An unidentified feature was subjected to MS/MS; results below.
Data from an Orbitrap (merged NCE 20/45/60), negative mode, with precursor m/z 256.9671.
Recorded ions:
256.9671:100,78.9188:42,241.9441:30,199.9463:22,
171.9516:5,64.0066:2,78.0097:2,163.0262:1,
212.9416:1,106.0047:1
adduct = [M-H]-
fragments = 241.9441 C6H3BrN4O2-, 78.9188 Br-
diagnostic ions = 78.9188 = bromide
formula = C7H7BrN4O2
rdbe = 6
groups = imidazole; pyrimidine; aryl bromide
name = 8-Bromotheophylline
smiles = O=c1c2[nH]c(Br)nc2n(C)c(=O)n1C
